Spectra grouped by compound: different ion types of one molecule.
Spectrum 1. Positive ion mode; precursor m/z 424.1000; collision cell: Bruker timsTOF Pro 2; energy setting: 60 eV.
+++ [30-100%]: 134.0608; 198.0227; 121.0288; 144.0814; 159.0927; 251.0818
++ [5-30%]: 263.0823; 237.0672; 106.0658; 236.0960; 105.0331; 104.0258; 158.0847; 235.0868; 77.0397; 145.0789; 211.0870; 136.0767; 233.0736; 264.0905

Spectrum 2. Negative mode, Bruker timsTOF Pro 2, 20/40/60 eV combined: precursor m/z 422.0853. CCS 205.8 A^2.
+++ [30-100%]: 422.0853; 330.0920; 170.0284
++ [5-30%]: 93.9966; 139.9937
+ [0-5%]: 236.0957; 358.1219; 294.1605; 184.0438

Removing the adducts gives 423.0927 from 424.1000 as [M+H]+; 423.0926 from 422.0853 as [M-H]-.
Formula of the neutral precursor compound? C18H21N3O5S2. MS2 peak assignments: from the [M-H]- precursor, 330.0920 C16H16N3O3S-, 170.0284 C7H8NO2S-, 93.9966 CH4NO2S-. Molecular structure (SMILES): CNS(=O)(=O)c1ccc(C(=O)Nc2ccc(C)c(N3CCCS3(=O)=O)c2)cc1.
